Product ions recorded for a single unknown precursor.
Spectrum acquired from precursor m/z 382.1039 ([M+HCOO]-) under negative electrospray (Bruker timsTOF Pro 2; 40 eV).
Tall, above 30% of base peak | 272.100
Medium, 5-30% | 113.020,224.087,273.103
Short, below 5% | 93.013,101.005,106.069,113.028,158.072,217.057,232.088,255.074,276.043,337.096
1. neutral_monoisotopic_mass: 337.1060
2. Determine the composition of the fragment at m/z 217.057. C12H7F2N2-
3. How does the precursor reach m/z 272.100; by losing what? C2H6O3S
4. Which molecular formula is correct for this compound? C16H17F2N3OS
5. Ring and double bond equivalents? 9
6. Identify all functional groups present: aniline nitrogen; benzene ring; aryl fluoride
7. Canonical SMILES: CS(=O)C1(CNc2ccc(-c3c(F)cccc3F)nn2)CCC1
